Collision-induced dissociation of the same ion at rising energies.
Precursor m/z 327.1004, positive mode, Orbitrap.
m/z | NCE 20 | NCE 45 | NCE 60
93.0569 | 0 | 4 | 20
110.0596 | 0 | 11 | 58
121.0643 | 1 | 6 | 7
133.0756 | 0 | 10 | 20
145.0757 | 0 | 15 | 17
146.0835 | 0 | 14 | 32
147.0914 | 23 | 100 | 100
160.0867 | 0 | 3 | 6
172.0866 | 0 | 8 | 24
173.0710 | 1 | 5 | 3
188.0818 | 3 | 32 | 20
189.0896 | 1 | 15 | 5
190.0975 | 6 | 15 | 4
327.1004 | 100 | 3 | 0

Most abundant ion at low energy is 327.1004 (C17H16ClN4O+); at high energy it is 147.0914 (C9H11N2+).
Name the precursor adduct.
[M+H]+
Which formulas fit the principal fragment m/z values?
190.0975 C10H12N3O+; 188.0818 C10H10N3O+; 172.0866 C10H10N3+; 147.0914 C9H11N2+; 146.0835 C9H10N2+; 145.0757 C9H9N2+; 133.0756 C8H9N2+
MolecularFormula:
C17H15ClN4O
Structure, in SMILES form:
Cc1ccn2c(C(=O)NN=Cc3ccc(Cl)cc3)c(C)nc2c1
